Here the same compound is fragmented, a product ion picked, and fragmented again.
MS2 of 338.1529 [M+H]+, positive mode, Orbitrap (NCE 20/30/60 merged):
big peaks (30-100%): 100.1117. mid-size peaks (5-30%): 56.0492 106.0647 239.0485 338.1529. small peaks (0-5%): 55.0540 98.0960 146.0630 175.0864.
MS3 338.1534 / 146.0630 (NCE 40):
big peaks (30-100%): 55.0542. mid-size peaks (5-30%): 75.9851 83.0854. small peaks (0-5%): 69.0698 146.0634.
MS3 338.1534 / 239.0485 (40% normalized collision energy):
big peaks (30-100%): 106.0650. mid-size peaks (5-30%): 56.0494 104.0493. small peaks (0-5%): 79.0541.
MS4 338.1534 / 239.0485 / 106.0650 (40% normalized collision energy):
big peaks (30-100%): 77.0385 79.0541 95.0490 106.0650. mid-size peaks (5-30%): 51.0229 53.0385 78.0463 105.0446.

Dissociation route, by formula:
C16H24N3O3S+, minus C10H12N2O2 gives C6H12NOS+
C16H24N3O3S+, minus C6H13N gives C10H11N2O3S+, minus C3H3NO3S gives C7H8N+
FORMULA: C16H23N3O3S
SMILES: O=S(=O)(NC1CCN(c2ccccc2)C1=O)N1CCC(C)CC1
